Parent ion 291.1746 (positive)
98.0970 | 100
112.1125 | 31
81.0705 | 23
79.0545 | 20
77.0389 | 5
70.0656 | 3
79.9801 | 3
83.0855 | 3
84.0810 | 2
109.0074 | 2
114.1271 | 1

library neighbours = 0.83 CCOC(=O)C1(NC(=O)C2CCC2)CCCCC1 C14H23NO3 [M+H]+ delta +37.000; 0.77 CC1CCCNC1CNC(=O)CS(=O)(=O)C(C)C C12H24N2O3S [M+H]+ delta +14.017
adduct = [M+H]+
formula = C13H26N2O3S
fragments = 112.1125 C7H14N+, 98.0970 C6H12N+, 81.0705 C6H9+, 79.0545 C6H7+, 77.0389 C6H5+
smiles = O=S(=O)(NC1CCC(O)CC1)N1CC(C)CC(C)C1
instrument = Bruker timsTOF Pro 2
collision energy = 60 eV
ccs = 168.1
